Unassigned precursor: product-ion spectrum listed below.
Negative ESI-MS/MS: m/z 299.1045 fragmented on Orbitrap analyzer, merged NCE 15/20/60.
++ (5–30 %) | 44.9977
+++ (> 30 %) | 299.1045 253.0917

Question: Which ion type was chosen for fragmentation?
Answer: [M+Cl]-
Question: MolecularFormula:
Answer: C15H20O4
Question: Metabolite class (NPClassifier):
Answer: Terpenoids; Sesquiterpenoids
Question: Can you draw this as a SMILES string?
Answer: CC1=C2C(=CC(C)(CO)C2O)C(=O)C(C)(O)C12CC2
Question: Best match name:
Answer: (3S,6S,7R)-illudin S
